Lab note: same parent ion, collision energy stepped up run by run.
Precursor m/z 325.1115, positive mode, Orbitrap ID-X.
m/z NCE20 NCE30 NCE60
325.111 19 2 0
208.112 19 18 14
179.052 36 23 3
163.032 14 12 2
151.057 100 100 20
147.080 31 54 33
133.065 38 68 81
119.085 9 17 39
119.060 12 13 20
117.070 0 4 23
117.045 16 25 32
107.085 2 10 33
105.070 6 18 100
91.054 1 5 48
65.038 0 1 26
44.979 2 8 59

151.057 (C9H11S+) rules the low-energy spectrum, and 105.070 (C8H9+) rules the high-energy one.
Adduct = [M+H]+
Fragments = 179.052 C10H11OS+; 151.057 C9H11S+; 147.080 C10H11O+; 133.065 C9H9O+; 119.085 C9H11+; 117.070 C9H9+; 107.085 C8H11+; 105.070 C8H9+
Formula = C17H16N4OS
Smiles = Cc1ccc(C)c(C(=O)CSc2nnnn2-c2ccccc2)c1
